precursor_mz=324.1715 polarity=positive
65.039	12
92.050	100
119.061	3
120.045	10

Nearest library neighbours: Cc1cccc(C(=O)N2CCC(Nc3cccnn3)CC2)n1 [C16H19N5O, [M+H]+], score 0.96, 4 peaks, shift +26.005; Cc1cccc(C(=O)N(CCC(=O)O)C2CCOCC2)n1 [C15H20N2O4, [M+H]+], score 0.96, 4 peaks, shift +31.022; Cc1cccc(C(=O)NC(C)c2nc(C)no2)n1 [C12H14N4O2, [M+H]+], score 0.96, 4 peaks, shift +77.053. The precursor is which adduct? [M+H]+. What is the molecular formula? C19H21N3O2. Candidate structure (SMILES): CC(=O)N1CC(C)CN(C(=O)c2cccnc2C)c2ccccc21. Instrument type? Bruker timsTOF Pro 2. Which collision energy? 60 eV. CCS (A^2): 173.7.
